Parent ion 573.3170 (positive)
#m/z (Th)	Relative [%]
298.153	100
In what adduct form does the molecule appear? [2M+Na]+. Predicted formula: C15H21N3O2. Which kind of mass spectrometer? Bruker timsTOF Pro 2. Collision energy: 40 eV. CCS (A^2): 244.1.
